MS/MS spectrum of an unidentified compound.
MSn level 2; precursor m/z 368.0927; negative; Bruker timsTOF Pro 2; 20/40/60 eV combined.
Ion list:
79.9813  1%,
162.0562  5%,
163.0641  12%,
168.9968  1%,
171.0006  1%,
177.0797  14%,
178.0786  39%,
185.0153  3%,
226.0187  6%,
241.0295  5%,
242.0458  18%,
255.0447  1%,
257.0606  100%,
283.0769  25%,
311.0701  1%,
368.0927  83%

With [M-H]- as the ion type, we get M = 368.0927 + 1.0073 = 369.1000.
formula_candidates=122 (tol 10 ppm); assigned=C15H19N3O6S; error=+1.4 ppm; rdbe=8
Fragment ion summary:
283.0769 C12H15N2O4S-, loss of C3H3NO2
257.0606 C10H13N2O4S-, loss of C5H5NO2
241.0295 C9H9N2O4S-, loss of C6H9NO2
226.0187 C9H8NO4S-, loss of C6H10N2O2
185.0153 C7H7NO3S-, loss of C8H11N2O3
177.0797 C10H11NO2-, loss of C5H7N2O4S
163.0641 C9H9NO2-, loss of C6H9N2O4S
162.0562 C9H8NO2-, loss of C6H10N2O4S
Annotation: COc1ccc(S(=O)(=O)NC2CC(=O)N(C)C2=O)cc1C(=O)N(C)C, C15H19N3O6S
